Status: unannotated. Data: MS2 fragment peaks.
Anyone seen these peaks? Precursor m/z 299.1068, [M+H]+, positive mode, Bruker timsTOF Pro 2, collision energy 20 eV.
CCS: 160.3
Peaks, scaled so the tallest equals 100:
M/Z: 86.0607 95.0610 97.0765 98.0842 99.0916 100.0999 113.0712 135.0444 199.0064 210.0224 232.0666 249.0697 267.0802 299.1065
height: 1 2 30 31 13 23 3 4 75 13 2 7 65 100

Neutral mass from [M+H]+: 299.1068 - 1.0073 = 298.0995 Da.
We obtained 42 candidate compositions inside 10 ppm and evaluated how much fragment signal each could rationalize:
C11H12F2N6O2 +1.8 ppm, 95%
C13H18N2O4S +2.7 ppm, 99%
C11H20F2N2OS2 +3.4 ppm, 94%
C8H19ClN6O2S +5.5 ppm, 69%
C13H18N2O4S accounts for the largest share of fragment intensity and is selected (+2.7 ppm, RDBE 6).
Fragment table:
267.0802 C12H15N2O3S+, loss of methanol (CH4O)
210.0224 C9H8NO3S+, loss of C4H11NO
199.0064 C8H7O4S+, loss of C5H12N2
100.0999 C5H12N2+, loss of C8H7O4S
99.0916 C5H11N2+, loss of C8H8O4S
98.0842 C5H10N2+, loss of C8H9O4S
97.0765 C5H9N2+, loss of C8H10O4S
Substructures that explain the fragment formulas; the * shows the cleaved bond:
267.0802 *C(=O)c1ccccc1S(=O)(=O)N1CCN(C)CC1
199.0064 *S(=O)(=O)c1ccccc1C(=O)OC
100.0999 *N1CCN(C)CC1
99.0916 *N1CCN(C)CC1
Confirmed: CN1CCN(S(=O)(=O)c2ccccc2C(=O)OC)CC1 (C13H18N2O4S).
